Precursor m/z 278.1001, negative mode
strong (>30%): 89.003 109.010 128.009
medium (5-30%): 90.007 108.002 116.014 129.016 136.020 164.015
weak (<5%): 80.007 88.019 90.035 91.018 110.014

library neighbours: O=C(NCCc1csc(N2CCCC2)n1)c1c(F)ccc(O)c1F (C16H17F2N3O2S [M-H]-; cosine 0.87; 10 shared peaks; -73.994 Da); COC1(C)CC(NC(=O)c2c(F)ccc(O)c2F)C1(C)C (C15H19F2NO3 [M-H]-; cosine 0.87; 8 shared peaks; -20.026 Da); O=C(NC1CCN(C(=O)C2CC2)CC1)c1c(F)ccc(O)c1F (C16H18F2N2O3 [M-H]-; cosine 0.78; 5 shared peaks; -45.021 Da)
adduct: [M-H]-
neutral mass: 279.1071
formula: C15H15F2NO2
rdbe: 8
smiles: O=C(NC1C2C3CCC(C3)C12)c1c(F)ccc(O)c1F
instrument: Bruker timsTOF Pro 2
collision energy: 60 eV
ccs: 170.2
